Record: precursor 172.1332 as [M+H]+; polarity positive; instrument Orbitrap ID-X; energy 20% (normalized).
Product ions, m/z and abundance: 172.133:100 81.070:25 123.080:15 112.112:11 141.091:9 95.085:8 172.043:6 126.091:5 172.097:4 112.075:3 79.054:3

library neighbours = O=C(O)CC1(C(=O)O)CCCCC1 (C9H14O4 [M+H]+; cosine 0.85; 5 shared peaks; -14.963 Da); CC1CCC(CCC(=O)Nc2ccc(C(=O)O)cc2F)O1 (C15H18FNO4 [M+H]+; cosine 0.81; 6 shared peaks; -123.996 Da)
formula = C9H17NO2
fragments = 123.080 C8H11O+, 112.112 C7H14N+, 81.070 C6H9+
name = 2-[1-(methylamino)cyclohexyl]acetic acid
smiles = CNC1(CC(=O)O)CCCCC1
